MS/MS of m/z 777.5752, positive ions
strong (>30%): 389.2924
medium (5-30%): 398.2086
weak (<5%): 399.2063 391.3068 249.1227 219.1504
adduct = [2M+H]+
neutral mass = 388.2838
formula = C22H36N4O2
precursor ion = C44H73N8O4+
smiles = CC1CCC(C(C)C)C(CNC(=O)NCc2ccc(N3CCOCC3)nc2)C1
instrument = Bruker timsTOF Pro 2
collision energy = 40 eV
ccs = 285.4
